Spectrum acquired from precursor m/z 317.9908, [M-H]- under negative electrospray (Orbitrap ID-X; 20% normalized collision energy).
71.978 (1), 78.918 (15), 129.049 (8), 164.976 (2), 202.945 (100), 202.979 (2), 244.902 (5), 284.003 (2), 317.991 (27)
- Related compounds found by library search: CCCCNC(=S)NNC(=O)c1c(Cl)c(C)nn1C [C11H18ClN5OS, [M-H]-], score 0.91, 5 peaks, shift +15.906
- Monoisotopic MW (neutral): 318.9990
- Predicted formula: C10H14BrN3O2S
- Major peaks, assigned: 244.902 C6H2BrN2O2S-, 202.945 C5H4BrN2O2-, 129.049 C5H9N2S-, 78.918 Br-
- Suggested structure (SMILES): CC(C)CNC(=S)NNC(=O)c1ccc(Br)o1
